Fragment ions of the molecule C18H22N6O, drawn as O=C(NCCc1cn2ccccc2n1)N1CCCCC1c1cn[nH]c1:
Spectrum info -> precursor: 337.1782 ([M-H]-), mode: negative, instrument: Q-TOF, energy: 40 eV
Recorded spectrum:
176.083:100%  150.104:77%  106.054:24%  133.077:10%  177.090:5%  134.025:4%
Ion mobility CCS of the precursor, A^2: 180.4
